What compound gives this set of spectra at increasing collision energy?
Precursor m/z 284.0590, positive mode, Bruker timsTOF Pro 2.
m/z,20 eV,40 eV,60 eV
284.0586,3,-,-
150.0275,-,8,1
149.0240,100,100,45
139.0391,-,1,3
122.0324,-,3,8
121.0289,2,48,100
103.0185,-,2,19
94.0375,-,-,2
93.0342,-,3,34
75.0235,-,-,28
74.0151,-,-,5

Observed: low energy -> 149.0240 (C8H5O3+) base peak; high energy -> 121.0289 (C7H5O2+) base peak.
Adduct: [M+H]+
Write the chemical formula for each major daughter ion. 149.0240 C8H5O3+; 121.0289 C7H5O2+; 103.0185 C7H3O+; 93.0342 C6H5O+; 75.0235 C6H3+
Empirical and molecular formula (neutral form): C12H13NO5S
Proposed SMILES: OC(=O)c1ccc(C(=O)NC2CCS(=O)(=O)C2)cc1
